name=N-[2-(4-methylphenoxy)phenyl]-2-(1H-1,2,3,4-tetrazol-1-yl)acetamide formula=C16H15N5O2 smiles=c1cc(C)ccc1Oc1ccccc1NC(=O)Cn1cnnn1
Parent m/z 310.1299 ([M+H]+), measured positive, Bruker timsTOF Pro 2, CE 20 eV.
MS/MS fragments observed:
```text
93.058[3],
108.045[5],
146.072[19],
200.107[5],
208.076[19],
210.087[5],
212.108[7],
225.103[100],
237.103[3],
254.129[36],
282.124[57]
```
CCS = 177.1
